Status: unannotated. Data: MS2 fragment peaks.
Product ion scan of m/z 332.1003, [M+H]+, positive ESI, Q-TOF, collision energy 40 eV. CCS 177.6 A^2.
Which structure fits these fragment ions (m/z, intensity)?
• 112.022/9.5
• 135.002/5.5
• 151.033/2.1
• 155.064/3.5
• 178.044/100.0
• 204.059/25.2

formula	C15H17N5S2
smiles	C1CN(CCc2cscn2)CCN1c1ncnc2sccc12
